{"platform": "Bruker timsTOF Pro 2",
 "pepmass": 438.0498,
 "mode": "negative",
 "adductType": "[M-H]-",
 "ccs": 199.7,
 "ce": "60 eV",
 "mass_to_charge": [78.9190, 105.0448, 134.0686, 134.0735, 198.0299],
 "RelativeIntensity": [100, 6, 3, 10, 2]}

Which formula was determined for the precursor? C18H21BrN3O3S-. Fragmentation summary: 105.0448 C6H5N2-; 78.9190 Br-. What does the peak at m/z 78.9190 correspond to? Br-. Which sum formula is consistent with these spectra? C18H22BrN3O3S. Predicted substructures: aniline nitrogen, sulfonamide, benzene ring, pyridine, aryl bromide. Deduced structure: CNS(=O)(=O)c1ccc(NCC2(c3cccc(Br)c3)CCOCC2)nc1.
